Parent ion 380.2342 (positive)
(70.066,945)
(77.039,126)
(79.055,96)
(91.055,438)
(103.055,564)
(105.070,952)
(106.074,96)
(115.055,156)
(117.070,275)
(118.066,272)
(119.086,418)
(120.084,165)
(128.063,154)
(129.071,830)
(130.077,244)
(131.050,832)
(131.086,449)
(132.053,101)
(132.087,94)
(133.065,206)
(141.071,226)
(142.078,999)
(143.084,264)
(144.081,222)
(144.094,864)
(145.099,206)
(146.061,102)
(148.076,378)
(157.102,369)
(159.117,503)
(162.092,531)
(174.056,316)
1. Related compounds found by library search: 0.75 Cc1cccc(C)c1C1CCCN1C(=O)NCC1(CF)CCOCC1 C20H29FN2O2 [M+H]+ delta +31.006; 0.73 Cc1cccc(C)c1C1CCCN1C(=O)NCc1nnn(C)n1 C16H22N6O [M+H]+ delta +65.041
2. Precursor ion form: [M+H]+
3. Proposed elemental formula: C23H29N3O2
4. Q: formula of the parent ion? C23H30N3O2+
5. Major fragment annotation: 142.078 C11H10+, 105.070 C8H9+, 70.066 C4H8N+
6. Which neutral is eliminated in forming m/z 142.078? C12H20N3O2
7. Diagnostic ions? 91.055 = benzyl/tropylium, 70.066 = pyrrolinium (proline/pyrrolidine immonium)
8. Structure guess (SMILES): CNC(=O)c1cccc(CCNC(=O)N2CCCC2c2c(C)cccc2C)c1
9. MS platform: Bruker timsTOF Pro 2
10. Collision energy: 60 eV
11. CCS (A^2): 184.1
